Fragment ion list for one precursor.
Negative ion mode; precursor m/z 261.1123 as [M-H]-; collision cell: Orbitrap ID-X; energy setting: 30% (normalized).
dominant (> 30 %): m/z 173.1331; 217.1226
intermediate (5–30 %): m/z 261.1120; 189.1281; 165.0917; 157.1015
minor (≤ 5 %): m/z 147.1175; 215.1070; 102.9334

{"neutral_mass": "262.1205", "precursor_ion": "C15H17O4-", "fragments": "217.1226 C14H17O2-; 215.1070 C14H15O2-; 189.1281 C13H17O-; 173.1331 C13H17-; 165.0917 C10H13O2-; 157.1015 C12H13-; 147.1175 C11H15-", "neutral_losses": "CO2 (carbon dioxide) to 217.1226; CH2O2 (formic acid (or H2O + CO)) to 215.1070", "formula": "C15H18O4", "rdbe": "7", "class": "Terpene lactones", "groups": "carboxylic acid, lactone", "smiles": "CC1(C)CC2C=C(C(=O)O)C3COC(=O)C(=C)C23C1", "name": "pentalenolactone E"}
